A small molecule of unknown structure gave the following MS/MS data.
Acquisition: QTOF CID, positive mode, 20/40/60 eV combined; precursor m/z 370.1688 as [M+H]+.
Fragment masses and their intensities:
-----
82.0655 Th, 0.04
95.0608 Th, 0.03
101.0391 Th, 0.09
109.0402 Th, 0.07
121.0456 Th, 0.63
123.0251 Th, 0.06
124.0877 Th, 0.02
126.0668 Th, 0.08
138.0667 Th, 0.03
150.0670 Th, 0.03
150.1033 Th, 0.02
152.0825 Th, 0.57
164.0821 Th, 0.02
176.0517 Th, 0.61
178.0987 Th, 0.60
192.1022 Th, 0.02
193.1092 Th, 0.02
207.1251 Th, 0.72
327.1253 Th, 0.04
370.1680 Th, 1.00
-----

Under [M+H]+, neutral M equals 370.1688 - 1.0073 = 369.1615 Da.
Accurate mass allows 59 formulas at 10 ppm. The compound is C19H20FN5O2 (+3.8 ppm, 12 rings plus double bonds).
How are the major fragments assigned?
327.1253 C17H16FN4O2+, loss of C2H5N
176.0517 C10H7FNO+, loss of C9H14N4O
109.0402 C5H5N2O+, loss of C14H16FN3O
82.0655 C5H8N+, loss of C14H13FN4O2
Explained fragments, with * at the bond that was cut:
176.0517 *Cc1ncc(-c2ccc(F)cc2)o1
109.0402 *c1nccc(OC)n1
The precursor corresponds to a C19H20FN5O2 species with structure COc1ccnc(N2CCN(Cc3ncc(-c4ccc(F)cc4)o3)CC2)n1.
Some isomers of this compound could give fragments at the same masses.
